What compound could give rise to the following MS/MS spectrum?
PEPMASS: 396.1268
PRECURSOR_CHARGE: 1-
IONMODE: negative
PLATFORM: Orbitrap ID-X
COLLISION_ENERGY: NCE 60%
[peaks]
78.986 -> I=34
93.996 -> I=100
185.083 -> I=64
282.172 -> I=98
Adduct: [M+Cl]-
Formula: C17H23N5O2S
Smiles: O=S(C)(=O)NCC1CCCC1Nc1cc(-c2ccccn2)nc(C)n1
